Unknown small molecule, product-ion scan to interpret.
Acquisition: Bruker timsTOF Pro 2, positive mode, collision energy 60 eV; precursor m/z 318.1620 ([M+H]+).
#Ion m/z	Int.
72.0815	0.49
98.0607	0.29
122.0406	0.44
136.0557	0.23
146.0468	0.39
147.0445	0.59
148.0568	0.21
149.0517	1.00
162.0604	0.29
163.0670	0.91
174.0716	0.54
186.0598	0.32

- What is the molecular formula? C17H20FN3O2
- Which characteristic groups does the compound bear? amide, alcohol, aniline nitrogen, nitrile, benzene ring, piperidine, pyrrolidine
- Structural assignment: N#Cc1cc(F)ccc1N1CCCC(O)(C(=O)N2CCCC2)C1
